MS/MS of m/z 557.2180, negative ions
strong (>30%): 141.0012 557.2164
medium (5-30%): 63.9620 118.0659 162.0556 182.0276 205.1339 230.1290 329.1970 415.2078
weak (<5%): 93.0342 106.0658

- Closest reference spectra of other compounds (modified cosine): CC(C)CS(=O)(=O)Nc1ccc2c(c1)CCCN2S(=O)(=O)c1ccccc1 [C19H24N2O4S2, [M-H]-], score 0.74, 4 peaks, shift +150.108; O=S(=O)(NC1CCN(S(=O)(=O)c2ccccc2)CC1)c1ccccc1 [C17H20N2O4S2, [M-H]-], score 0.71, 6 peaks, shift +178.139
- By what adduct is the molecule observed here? [M-H]-
- Formula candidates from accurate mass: C24H31ClF4N8O (+1.3 ppm), C26H34N6O6S (-1.4 ppm), C24H43ClO10S (-2.3 ppm), C35H26N8 (-5.0 ppm); 258 CHNOPSFCl formulas within 5 ppm
- Suggest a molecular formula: C26H34N6O6S
- Annotation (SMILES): NC(N)=NCCCCC(=O)Nc1ccc(CC(NC(=O)C2CCCN2S(=O)(=O)c2ccccc2)C(=O)O)cc1
- Instrument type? Orbitrap ID-X
- Which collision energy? stepped or merged NCE 20/45/60
